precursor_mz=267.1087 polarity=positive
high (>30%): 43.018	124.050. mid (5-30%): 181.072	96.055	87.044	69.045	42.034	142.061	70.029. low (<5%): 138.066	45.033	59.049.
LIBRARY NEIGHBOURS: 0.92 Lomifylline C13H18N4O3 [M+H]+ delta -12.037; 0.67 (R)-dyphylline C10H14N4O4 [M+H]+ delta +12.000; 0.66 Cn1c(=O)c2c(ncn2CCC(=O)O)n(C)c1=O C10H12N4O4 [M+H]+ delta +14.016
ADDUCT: [M+H]+
NEUTRAL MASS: 266.1015
CANDIDATE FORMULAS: C11H14N4O4 (-0.3 ppm), C11H22O3S2 (+1.5 ppm), C13H21Cl2F (+3.7 ppm), C12H15FN4S (+4.8 ppm); 9 CHNOPSFCl formulas within 5 ppm
FORMULA: C11H14N4O4
FRAGMENTS: 181.072 C7H9N4O2+, 87.044 C4H7O2+, 45.033 C2H5O+, 43.018 C2H3O+
SMILES: Cn1c(=O)c2c(ncn2CC2OCCO2)n(C)c1=O
NAME: Doxofylline
INSTRUMENT: Orbitrap ID-X
COLLISION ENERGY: 60% (normalized)
